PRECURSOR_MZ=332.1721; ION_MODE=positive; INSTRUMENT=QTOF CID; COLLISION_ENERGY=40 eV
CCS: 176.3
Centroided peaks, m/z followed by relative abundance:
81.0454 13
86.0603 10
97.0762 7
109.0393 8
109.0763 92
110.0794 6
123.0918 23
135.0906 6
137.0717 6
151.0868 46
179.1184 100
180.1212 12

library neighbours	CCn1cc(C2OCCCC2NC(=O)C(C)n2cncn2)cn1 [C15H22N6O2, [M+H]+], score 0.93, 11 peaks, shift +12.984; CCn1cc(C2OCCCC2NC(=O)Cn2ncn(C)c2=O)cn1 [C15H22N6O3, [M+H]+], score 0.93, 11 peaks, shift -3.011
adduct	[M+H]+
neutral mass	331.1644
formula	C16H21N5O3
smiles	n1(CC)cc(C2OCCCC2NC(=O)c2cc(C)nc(O)n2)cn1
